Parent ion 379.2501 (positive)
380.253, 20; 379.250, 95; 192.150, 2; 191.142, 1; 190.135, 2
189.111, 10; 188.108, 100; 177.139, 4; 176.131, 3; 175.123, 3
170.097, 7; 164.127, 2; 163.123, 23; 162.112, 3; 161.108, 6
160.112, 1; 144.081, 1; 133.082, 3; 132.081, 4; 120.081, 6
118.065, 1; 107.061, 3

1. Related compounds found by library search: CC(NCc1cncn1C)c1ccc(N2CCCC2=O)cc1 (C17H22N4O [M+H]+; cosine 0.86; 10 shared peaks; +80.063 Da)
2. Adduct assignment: [M+H]+
3. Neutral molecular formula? C23H30N4O
4. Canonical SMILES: CC(NCc1ccnc(N2CCCCC2)c1)c1ccc(N2CCCC2=O)cc1
5. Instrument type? Bruker timsTOF Pro 2
6. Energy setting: 20/40/60 eV combined
7. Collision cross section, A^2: 186.9
